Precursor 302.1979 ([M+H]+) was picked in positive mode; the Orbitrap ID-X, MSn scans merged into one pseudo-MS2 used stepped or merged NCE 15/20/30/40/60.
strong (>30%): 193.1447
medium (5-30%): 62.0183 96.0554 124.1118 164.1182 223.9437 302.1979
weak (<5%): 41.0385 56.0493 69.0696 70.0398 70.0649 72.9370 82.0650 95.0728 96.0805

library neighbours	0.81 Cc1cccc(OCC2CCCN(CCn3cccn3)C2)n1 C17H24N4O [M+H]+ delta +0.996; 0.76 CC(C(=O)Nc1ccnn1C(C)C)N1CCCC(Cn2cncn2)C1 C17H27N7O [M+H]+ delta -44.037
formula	C16H23N5O
smiles	Cc1cc(OCC2CCN(CCn3nccn3)CC2)ccn1
